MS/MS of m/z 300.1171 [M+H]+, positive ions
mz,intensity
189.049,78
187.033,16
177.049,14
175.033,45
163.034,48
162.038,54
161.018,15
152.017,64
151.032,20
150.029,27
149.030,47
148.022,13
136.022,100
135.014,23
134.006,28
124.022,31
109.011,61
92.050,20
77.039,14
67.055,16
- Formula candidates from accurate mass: C16H17N3OS (+2.0 ppm), C15H19ClFNO2 (+3.3 ppm), C14H19FNO3P (+3.9 ppm), C18H18ClNO (+7.1 ppm); 33 CHNOPSFCl formulas within 10 ppm
- Empirical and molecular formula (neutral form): C16H17N3OS
- Assign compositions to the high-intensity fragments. 189.049 C10H9N2S+, 175.033 C9H7N2S+, 163.034 C8H7N2S+, 162.038 C9H8NS+, 151.032 C7H7N2S+, 136.022 C7H6NS+, 135.014 C7H5NS+, 134.006 C7H4NS+
- Rings/DBs: 10
- Annotated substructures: amide; benzene ring; piperidine; thiazole; alkyne
- What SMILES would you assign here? C#CCNC(=O)C1CCCN(c2nc3ccccc3s2)C1
- Identify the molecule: 1-(1,3-benzothiazol-2-yl)-N-(prop-2-yn-1-yl)piperidine-3-carboxamide
- Which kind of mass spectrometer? Bruker timsTOF Pro 2
- Which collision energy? 60 eV
- Collision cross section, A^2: 167.1
